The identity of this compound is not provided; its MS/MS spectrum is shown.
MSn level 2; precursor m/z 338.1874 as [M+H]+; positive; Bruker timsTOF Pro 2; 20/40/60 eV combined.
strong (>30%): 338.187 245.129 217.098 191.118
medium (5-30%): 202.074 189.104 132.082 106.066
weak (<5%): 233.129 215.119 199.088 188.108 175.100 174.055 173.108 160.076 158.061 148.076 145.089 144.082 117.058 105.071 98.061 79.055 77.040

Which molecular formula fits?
C20H23N3O2
Annotated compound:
1-(2,6-dimethylphenyl)-3-methyl-3-(2-oxo-1-phenylpyrrolidin-3-yl)urea
Identify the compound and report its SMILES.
Cc1cccc(C)c1NC(=O)N(C)C1CCN(c2ccccc2)C1=O
